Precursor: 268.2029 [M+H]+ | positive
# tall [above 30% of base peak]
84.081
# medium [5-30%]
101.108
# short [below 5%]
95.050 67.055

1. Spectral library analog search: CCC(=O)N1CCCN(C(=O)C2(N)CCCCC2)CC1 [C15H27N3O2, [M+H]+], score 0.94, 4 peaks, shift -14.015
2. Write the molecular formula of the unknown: C14H25N3O2
3. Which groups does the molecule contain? amide, primary amine
4. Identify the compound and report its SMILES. CCC(=O)N1CCCN(C(=O)C2(N)CCCC2)CC1
5. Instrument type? Bruker timsTOF Pro 2
6. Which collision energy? 60 eV
